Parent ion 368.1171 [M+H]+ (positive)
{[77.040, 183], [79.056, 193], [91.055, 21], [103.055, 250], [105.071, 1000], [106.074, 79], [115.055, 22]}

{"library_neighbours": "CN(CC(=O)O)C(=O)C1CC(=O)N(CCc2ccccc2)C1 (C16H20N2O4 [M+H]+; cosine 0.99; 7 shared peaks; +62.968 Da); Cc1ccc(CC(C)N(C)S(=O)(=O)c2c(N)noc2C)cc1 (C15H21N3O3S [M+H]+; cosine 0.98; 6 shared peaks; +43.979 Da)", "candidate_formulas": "C20H18ClN3O2 (+2.9 ppm), C10H24ClFN3O6P (+6.3 ppm), C11H17F3N7O2P (-9.6 ppm); 107 CHNOPSFCl formulas within 10 ppm", "formula": "C20H18ClN3O2", "diagnostic_ions": "91.055 = benzyl/tropylium, 77.040 = phenyl", "groups": "lactam, benzene ring, aryl chloride", "smiles": "O=C1CC(c2nc(-c3ccccc3Cl)no2)CN1CCc1ccccc1", "name": "4-[3-(2-chlorophenyl)-1,2,4-oxadiazol-5-yl]-1-(2-phenylethyl)pyrrolidin-2-one", "instrument": "Bruker timsTOF Pro 2", "collision_energy": "60 eV", "ccs": "182.6"}
